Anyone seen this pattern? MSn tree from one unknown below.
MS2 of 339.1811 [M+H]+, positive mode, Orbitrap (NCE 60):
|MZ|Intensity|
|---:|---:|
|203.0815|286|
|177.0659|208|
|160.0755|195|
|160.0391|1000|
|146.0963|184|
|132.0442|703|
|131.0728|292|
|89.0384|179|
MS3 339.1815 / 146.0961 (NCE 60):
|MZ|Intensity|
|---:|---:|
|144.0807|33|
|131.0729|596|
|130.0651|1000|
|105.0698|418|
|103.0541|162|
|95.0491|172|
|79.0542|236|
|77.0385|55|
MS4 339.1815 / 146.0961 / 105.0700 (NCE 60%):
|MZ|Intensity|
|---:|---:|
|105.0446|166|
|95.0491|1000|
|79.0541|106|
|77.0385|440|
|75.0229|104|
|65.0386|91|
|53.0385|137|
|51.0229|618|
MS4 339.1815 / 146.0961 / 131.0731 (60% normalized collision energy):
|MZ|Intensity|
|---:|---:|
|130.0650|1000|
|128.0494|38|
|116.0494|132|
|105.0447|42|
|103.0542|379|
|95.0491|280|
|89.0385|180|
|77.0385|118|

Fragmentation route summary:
C19H23N4O2+, minus C9H11N3O2 gives C10H12N+, minus C2H3N gives C8H9+
C19H23N4O2+, minus C9H11N3O2 gives C10H12N+, minus CH3 gives C9H9N+
Formula	C19H22N4O2
Smiles	CN1CCN(C(=O)c2ccc(CNC(N)=O)cc2)Cc2ccccc21
